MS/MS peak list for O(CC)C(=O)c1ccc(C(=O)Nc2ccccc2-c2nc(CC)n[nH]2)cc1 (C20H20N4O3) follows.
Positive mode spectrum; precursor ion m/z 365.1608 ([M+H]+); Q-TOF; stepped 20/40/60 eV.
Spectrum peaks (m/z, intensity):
mz,intensity,formula
93.0343,21,C6H5O+
103.0187,66,C7H3O+
121.0295,199,C7H5O2+
149.0252,636,C8H5O3+
177.0561,999,C10H9O3+
291.0898,21,C16H11N4O2+
319.1205,49,C18H15N4O2+
347.1514,190,C20H19N4O2+
365.1618,395,C20H21N4O3+
